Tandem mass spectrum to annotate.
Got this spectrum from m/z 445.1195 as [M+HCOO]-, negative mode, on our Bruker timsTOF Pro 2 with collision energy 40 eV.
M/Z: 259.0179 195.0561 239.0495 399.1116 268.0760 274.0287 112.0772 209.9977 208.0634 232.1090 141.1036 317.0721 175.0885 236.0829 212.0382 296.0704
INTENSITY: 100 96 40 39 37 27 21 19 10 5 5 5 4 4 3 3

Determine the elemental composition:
C19H20N4O4S
Deduced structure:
c1(S(=O)(=O)N2CCC(C)(C(=O)NC)C2)cnc2onc(-c3ccccc3)c2c1
Title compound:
N,3-dimethyl-1-({3-phenyl-[1,2]oxazolo[5,4-b]pyridin-5-yl}sulfonyl)pyrrolidine-3-carboxamide
